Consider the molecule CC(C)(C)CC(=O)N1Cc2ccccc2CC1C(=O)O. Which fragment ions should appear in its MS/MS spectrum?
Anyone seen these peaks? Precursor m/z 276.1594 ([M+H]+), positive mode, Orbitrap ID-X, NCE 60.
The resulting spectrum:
Mz = 41.039 i = 4 id = C3H5+; Mz = 43.054 i = 3 id = C3H7+; Mz = 57.070 i = 44 id = C4H9+; Mz = 71.086 i = 3 id = C5H11+; Mz = 105.070 i = 3 id = C8H9+; Mz = 115.055 i = 5 id = C9H7+; Mz = 117.058 i = 3 id = C8H7N+; Mz = 130.066 i = 33 id = C9H8N+; Mz = 132.081 i = 100 id = C9H10N+; Mz = 141.070 i = 2
